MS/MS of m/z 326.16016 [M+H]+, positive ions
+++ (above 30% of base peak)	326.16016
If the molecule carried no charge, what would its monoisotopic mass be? 325.1525. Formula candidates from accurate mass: C16H23NO6 (+1.1 ppm), C17H27NOS2 (-1.6 ppm), C10H24FN7S2 (+3.1 ppm), C11H24ClN5O4 (+3.7 ppm), C15H18F3N5 (+4.5 ppm); 15 CHNOPSFCl formulas within 5 ppm. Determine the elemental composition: C16H23NO6. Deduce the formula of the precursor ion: C16H24NO6+. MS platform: Orbitrap ID-X. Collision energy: 20% (normalized).
